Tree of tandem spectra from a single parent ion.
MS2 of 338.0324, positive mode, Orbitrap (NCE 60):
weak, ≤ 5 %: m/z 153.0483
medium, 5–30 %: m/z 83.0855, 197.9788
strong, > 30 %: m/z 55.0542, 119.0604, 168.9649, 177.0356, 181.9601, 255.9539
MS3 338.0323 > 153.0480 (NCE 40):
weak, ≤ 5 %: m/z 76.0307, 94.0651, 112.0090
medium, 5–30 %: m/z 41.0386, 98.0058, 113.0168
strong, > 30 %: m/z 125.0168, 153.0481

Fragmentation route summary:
C14H17BrN3S+ -(C7H8BrN)-> C7H9N2S+
Adduct: [M+H]+. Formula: C14H16BrN3S. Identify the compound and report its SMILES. C1CCCC(n2c(-c3ccccc3Br)n[nH]c2=S)C1.
